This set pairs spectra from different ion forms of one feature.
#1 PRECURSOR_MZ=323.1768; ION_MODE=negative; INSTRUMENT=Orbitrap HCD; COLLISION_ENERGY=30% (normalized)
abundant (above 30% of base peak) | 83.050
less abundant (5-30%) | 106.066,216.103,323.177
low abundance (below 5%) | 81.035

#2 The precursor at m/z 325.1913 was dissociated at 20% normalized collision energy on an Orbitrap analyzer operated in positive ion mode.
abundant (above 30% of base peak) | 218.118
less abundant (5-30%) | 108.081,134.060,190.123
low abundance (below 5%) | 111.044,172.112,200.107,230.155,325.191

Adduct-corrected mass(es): 324.1841 from 323.1768 as [M-H]-; 324.1840 from 325.1913 as [M+H]+.
Question: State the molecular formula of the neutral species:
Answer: C20H24N2O2
Question: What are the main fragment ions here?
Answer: from the [M-H]- precursor, 216.103 C13H14NO2-; 106.066 C7H8N-; 83.050 C5H7O-; 81.035 C5H5O-
Question: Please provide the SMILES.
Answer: Cc1cccc(NC(=O)CCCCC(=O)Nc2cccc(C)c2)c1
